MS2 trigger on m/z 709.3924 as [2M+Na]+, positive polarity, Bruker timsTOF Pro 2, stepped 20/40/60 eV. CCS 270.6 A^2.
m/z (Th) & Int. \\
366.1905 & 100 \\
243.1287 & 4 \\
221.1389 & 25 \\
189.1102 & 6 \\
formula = C18H25N5O2
fragments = 366.1905 C18H25N5NaO2+, 221.1389 C11H17N4O+
smiles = COC1CC(c2nc(C3CC3)n[nH]2)N(Cc2noc3c2CCCC3)C1
